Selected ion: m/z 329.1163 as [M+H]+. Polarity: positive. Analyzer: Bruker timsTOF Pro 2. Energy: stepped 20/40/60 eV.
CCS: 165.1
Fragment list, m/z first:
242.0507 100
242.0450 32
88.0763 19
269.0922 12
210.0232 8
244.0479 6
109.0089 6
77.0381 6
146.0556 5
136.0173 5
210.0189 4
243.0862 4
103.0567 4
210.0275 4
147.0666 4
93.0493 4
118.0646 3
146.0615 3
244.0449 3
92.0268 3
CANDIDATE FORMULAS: C9H18ClF5N4O (+0.3 ppm), C14H20N2O5S (-0.8 ppm), C15H13FN6O2 (+1.9 ppm), C20H18F2S (-2.1 ppm), C15H21O6P (+4.4 ppm); 69 CHNOPSFCl formulas within 10 ppm
FORMULA: C14H20N2O5S
PRECURSOR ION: C14H21N2O5S+
SMILES: COC(C)C(=O)Nc1ccccc1S(=O)(=O)N1CCOCC1
